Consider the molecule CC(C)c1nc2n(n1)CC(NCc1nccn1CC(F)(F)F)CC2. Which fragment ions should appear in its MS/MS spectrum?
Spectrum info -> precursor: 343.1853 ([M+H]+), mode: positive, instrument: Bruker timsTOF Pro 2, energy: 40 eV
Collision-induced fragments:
Big peaks (>30%) | 151.048 / 163.048
Mid-size peaks (5-30%) | 164.119 / 193.145
Small peaks (<5%) | 138.103 / 343.187
Ion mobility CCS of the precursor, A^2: 178.3
